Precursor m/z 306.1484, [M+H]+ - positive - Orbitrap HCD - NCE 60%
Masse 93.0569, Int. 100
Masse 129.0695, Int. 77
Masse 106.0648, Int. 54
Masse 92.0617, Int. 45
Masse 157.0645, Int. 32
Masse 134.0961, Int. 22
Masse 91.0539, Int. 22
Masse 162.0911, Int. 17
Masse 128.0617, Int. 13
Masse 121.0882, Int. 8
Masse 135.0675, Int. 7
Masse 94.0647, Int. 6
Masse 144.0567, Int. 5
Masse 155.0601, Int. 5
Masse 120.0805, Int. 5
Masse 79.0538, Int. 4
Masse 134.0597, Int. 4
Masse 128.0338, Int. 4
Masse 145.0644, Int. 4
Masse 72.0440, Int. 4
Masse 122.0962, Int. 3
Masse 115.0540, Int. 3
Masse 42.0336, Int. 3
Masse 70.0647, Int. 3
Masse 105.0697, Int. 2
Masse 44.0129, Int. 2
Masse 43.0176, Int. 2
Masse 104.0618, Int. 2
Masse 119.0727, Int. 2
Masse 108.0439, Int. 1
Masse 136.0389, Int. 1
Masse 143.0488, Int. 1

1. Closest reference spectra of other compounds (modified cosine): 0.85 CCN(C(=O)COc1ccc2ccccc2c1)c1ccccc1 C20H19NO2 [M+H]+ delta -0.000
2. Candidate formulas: C20H19NO2 (-1.5 ppm), C13H16FN7O (+3.6 ppm), C7H18F3N7O3 (-3.9 ppm), C9H21F2N3O6 (+4.2 ppm); 14 CHNOPSFCl formulas within 5 ppm
3. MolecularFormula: C20H19NO2
4. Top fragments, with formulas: 129.0695 C10H9+; 106.0648 C7H8N+; 93.0569 C6H7N+
5. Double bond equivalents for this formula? 12
6. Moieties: amide; benzene ring
7. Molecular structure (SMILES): c1ccc2ccccc2c1OCC(=O)N(CC)c1ccccc1
